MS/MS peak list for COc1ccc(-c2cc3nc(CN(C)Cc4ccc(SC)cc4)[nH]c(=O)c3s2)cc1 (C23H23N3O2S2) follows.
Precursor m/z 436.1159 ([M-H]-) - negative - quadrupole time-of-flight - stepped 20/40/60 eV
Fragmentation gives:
**FAINT, ≤ 5 %** 150.0373 [C8H8NS-]	255.0240 [C13H7N2O2S-]	270.0477
**MODERATE, 5–30 %** 228.0365 [C12H8N2OS-]	271.0551
**INTENSE, > 30 %** 256.0324	436.1178 [C23H22N3O2S2-]
